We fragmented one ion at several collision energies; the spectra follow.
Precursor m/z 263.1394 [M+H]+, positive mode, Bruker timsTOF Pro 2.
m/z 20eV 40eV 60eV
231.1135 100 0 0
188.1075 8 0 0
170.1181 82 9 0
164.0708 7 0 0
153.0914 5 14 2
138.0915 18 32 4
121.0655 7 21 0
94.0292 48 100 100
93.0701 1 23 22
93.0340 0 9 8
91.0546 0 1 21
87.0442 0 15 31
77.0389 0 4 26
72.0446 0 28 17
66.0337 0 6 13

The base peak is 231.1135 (C13H15N2O2+) when the collision energy is low and 94.0292 (C5H4NO+) when it is high.
formula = C14H18N2O3
smiles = COC(=O)C1C2CCC(C2)C1NC(=O)c1ccc[nH]1
